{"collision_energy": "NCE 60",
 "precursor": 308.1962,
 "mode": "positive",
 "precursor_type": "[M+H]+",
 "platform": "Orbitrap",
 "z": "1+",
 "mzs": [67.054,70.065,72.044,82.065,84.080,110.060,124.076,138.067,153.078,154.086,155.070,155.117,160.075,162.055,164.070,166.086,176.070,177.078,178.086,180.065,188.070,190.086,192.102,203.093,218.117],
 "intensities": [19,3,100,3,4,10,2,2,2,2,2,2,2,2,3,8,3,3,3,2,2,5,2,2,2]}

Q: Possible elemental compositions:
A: C11H26ClN7O (+0.6 ppm), C10H26N7O2P (+1.2 ppm), C14H27F2N3S (-1.5 ppm), C16H25N3O3 (-2.2 ppm), C9H25N9OS (-4.4 ppm); 7 CHNOPSFCl formulas within 5 ppm
Q: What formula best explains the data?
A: C16H25N3O3
Q: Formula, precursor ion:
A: C16H26N3O3+
Q: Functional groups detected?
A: methoxy; aniline nitrogen; urea; benzene ring; piperidine
Q: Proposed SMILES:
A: COc1cc(NC2CCCN(C(=O)N(C)C)C2)cc(OC)c1
